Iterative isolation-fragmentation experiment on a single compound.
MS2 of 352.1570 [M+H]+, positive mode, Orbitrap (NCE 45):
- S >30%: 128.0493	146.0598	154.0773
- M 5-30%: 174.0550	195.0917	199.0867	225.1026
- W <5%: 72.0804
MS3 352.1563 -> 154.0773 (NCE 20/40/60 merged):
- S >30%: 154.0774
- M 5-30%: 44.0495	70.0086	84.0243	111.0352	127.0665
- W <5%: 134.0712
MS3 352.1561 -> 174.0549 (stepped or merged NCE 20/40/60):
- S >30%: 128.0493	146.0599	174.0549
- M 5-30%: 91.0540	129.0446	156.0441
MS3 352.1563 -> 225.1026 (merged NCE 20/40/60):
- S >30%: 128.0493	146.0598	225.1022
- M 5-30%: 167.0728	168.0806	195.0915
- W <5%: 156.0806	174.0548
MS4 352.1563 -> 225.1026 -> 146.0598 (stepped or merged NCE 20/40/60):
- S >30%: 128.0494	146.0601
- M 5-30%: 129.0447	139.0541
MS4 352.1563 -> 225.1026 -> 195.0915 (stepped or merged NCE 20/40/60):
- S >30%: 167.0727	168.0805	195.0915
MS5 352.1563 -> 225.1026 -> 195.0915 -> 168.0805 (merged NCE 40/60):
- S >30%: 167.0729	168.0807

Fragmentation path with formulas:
C19H19FN5O+ -(C12H10N2O)-> C7H9FN3+
C19H19FN5O+ -(C11H13FN)-> C8H6N4O+
C19H19FN5O+ -(C5H6FN3)-> C14H13N2O+ -(CH2O)-> C13H11N2+ -(CHN)-> C12H10N+
FORMULA: C19H18FN5O
SMILES: Cc1ncnc(N2CCN(C(=O)c3nccc4ccccc34)CC2)c1F
